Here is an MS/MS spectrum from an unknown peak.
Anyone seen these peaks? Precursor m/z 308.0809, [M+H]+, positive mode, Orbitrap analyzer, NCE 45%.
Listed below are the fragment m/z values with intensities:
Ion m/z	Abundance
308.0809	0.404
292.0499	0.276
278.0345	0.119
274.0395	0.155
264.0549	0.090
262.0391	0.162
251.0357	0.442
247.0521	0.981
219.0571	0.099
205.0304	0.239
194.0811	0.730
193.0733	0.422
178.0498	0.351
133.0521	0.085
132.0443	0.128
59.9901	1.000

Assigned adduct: [M+H]+. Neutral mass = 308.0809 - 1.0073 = 307.0736 Da.
There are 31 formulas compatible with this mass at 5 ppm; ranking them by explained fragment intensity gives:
C12H13N5O3S -0.9 ppm, 100%
C8H17F3N3O2PS +1.6 ppm, 96%
C9H17ClF3N3OS +1.1 ppm, 90%
Going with C12H13N5O3S here - most fragments fit it, -0.9 ppm off, RDBE 9.
Major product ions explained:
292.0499 C11H10N5O3S+, loss of CH4
278.0345 C10H8N5O3S+, loss of C2H6
274.0395 C11H8N5O2S+, loss of CH6O
262.0391 C10H8N5O2S+, loss of C2H6O
219.0571 C9H9N5S+, loss of C3H5O3
All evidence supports C12H13N5O3S with the connectivity COc1cc(-c2nnc3sc(N)nn23)cc(OC)c1OC.
